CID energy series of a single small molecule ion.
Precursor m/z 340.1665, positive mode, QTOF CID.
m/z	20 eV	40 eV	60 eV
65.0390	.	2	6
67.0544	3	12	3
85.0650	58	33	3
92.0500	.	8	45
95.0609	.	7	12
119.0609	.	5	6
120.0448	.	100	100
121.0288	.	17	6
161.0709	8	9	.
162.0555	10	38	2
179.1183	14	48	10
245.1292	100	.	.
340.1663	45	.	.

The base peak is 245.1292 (C14H17N2O2+) when the collision energy is low and 120.0448 (C7H6NO+) when it is high.
Which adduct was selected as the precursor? [M+H]+
For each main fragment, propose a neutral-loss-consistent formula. 245.1292 C14H17N2O2+; 179.1183 C10H15N2O+; 162.0555 C9H8NO2+; 120.0448 C7H6NO+; 95.0609 C5H7N2+; 92.0500 C6H6N+; 85.0650 C5H9O+; 67.0544 C5H7+
Neutral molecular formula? C19H21N3O3
Molecular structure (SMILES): CC(=O)Nc1ccc(C(=O)N(CC2CCCO2)c2ccncc2)cc1
